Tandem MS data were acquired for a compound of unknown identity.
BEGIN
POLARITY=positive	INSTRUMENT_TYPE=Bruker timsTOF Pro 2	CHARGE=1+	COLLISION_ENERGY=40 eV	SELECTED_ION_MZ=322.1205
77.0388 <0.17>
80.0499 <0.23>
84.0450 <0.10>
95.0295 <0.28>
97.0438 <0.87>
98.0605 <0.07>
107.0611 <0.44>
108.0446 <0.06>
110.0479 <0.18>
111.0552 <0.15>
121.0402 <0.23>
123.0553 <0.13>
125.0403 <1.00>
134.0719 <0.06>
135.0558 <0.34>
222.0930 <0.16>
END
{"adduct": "[M+H]+", "formula": "C15H16FN3O4", "smiles": "O=C(COc1ccccc1F)NC1COCC1Oc1cn[nH]c1"}
